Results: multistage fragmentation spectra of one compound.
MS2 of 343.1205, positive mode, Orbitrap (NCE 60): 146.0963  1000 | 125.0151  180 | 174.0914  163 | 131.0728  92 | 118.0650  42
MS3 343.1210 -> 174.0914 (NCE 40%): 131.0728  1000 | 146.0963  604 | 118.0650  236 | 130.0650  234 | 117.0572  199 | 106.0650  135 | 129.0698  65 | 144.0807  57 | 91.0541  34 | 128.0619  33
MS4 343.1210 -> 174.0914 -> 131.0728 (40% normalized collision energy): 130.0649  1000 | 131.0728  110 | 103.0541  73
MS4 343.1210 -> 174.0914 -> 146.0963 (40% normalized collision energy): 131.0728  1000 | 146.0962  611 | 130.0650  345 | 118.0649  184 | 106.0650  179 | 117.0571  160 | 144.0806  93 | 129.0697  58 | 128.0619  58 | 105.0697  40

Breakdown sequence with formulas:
C19H20ClN2O2+ -(C8H8ClNO)-> C11H12NO+ -(C2H3O)-> C9H9N+
C19H20ClN2O2+ -(C8H8ClNO)-> C11H12NO+ -(CO)-> C10H12N+
Which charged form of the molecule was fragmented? [M+H]+. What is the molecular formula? C19H19ClN2O2. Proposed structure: CC1(C)C(=O)N(CC(=O)NCc2ccccc2Cl)c2ccccc21. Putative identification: N-[(2-CHLOROPHENYL)METHYL]-2-(3,3-DIMETHYL-2-OXO-2,3-DIHYDRO-1H-INDOL-1-YL)ACETAMIDE.
